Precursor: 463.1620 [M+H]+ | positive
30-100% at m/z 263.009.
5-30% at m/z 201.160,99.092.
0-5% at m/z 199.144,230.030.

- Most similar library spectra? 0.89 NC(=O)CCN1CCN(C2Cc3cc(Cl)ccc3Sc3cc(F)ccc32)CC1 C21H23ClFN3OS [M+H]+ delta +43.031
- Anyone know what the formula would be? C24H28ClFN2O2S
- Structural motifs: tertiary amine, benzene ring, piperazine, aryl fluoride, aryl chloride
- Compound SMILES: Fc1ccc2c(c1)Sc1ccc(Cl)cc1CC2N1CCN(CCC2OCCCO2)CC1
- Which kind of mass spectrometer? Orbitrap ID-X
- Energy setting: NCE 30%
